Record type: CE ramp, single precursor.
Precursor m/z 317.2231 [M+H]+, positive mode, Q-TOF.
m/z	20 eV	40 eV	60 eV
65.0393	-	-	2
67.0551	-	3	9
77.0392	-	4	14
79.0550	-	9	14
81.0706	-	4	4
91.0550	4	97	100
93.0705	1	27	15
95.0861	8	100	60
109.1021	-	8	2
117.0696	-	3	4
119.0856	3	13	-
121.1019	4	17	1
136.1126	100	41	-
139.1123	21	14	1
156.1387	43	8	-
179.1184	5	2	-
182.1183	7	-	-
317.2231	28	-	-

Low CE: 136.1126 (C9H14N+) most intense. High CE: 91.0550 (C7H7+) most intense.
FRAGMENTS	156.1387 C9H18NO+; 139.1123 C9H15O+; 136.1126 C9H14N+; 121.1019 C9H13+; 119.0856 C9H11+; 95.0861 C7H11+; 93.0705 C7H9+; 91.0550 C7H7+
FORMULA	C19H28N2O2
SMILES	O=C(NCCCc1ccccc1)NC1CCCC12CCOCC2
